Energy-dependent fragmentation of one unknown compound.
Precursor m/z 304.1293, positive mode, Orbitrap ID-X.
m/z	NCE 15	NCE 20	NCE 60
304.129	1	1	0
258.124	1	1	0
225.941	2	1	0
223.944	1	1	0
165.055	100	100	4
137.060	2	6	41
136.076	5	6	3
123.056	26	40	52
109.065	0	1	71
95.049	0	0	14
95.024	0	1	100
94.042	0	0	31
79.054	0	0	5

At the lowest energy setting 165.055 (C9H9O3+) is the base peak; at the highest, 95.024 (C4H3N2O+) is.
adduct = [M+H]+
fragments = 165.055 C9H9O3+; 137.060 C8H9O2+; 123.056 C6H7N2O+; 109.065 C7H9O+; 95.049 C6H7O+; 95.024 C4H3N2O+; 94.042 C6H6O+
formula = C15H17N3O4
smiles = CCn1cc(C(=O)NC(C(=O)O)c2ccc(OC)cc2)cn1
